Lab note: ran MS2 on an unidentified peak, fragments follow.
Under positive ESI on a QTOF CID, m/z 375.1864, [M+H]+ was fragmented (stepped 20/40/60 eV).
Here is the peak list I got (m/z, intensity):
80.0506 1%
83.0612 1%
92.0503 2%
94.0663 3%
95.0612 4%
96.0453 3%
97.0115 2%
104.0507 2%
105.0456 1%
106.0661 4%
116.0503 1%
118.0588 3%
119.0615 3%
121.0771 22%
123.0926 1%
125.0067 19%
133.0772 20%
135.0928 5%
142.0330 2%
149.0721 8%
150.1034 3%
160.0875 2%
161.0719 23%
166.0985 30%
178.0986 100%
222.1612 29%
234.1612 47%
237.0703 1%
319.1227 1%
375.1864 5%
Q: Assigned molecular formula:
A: C19H26N4O2S
Q: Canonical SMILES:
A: Cc1cc(C(=O)NCC2CC(=O)N(C(C)(C)C)C2c2cnn(C)c2)cs1
